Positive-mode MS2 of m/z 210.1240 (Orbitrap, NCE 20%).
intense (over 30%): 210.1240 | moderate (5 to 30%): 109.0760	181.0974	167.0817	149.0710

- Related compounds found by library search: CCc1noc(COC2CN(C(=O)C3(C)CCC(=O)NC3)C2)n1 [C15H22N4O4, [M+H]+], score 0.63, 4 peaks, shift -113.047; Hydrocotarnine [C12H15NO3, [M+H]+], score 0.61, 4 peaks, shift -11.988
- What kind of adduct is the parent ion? [M+H]+
- Monoisotopic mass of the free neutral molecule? 209.1164
- Possible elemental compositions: C10H15N3O2 (+1.4 ppm), C7H16FN3O3 (-4.0 ppm)
- What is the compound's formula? C10H15N3O2
- Ion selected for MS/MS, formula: C10H16N3O2+
- For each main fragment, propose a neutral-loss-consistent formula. 181.0974 C9H13N2O2+, 167.0817 C8H11N2O2+, 109.0760 C6H9N2+
- Which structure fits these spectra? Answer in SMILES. N1CC(C(=O)OC)C(c2cncn2C)C1
